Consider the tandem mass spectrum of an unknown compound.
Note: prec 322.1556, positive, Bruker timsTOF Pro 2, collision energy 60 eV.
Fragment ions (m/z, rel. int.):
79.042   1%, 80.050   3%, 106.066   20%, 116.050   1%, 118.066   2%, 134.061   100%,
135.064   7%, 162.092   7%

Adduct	[M+H]+
Fragments	162.092 C10H12NO+; 134.061 C8H8NO+; 106.066 C7H8N+; 80.050 C5H6N+
Formula	C19H19N3O2
Rdbe	12
Smiles	c1cc2[nH]ccc2cc1C(=O)NC1CCCOC1c1ccncc1
